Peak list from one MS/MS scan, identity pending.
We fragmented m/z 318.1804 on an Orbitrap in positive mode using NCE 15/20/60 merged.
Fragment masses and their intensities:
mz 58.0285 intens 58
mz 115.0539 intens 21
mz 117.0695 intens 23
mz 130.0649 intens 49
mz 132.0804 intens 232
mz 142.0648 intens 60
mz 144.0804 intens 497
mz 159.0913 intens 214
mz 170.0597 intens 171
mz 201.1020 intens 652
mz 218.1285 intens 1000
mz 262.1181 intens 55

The [M+H]+ assignment implies a neutral mass of 318.1804 - 1.0073 = 317.1731 Da.
There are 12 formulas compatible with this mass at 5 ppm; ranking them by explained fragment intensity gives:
C17H23N3O3 -2.6 ppm, 100%
C8H25FN7O3P -2.9 ppm, 100%
C10H20FN9O2 +2.3 ppm, 70%
Fragment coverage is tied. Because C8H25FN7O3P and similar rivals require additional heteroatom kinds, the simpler C17H23N3O3 is chosen (-2.6 ppm; RDBE 8).
Fragment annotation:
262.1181 C13H16N3O3+, loss of butene (C4H8)
218.1285 C12H16N3O+, loss of a Boc group, as isobutene + CO2 (C5H8O2)
201.1020 C12H13N2O+, loss of C5H11NO2
170.0597 C11H8NO+, loss of C6H16N2O2
159.0913 C10H11N2+, loss of C7H13NO3; tryptophan immonium
144.0804 C10H10N+, loss of C7H14N2O3
142.0648 C10H8N+, loss of C7H16N2O3
132.0804 C9H10N+, loss of C8H14N2O3
58.0285 C2H4NO+, loss of C15H20N2O2
Possible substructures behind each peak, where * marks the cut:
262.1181 *OC(=O)NC(Cc1c[nH]c2ccccc12)C(=O)NC
218.1285 *NC(Cc1c[nH]c2ccccc12)C(=O)NC
201.1020 *C(Cc1c[nH]c2ccccc12)C(=O)NC
170.0597 *C(=O)C(*)Cc1c[nH]c2ccccc12
ID: CNC(=O)C(Cc1c[nH]c2ccccc12)NC(=O)OC(C)(C)C  FORMULA: C17H23N3O3
Be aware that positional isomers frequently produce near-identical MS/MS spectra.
